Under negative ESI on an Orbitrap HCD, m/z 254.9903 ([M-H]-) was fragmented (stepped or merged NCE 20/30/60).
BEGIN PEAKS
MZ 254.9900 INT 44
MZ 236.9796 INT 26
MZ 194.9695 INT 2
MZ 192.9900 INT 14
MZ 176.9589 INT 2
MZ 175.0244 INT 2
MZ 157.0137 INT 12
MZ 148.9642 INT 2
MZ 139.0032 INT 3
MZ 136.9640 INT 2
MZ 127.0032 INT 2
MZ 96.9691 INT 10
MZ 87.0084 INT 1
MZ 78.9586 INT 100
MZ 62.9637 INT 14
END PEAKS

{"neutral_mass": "255.9984", "formula": "C6H9O9P", "fragments": "236.9796 C6H6O8P-, 192.9900 C5H6O6P-, 157.0137 C6H5O5-, 139.0032 C6H3O4-, 96.9691 H2O4P-, 78.9586 O3P-, 62.9637 O2P-", "diagnostic_ions": "96.9691 = dihydrogen phosphate; 78.9586 = metaphosphate", "class": "Organoheterocyclic compounds > Dihydrofurans > Furanones", "groups": "lactone; alcohol; phosphate", "name": "L-Ascorbic acid 2-phosphate", "smiles": "O=C1OC(C(O)CO)C(O)=C1OP(=O)(O)O"}
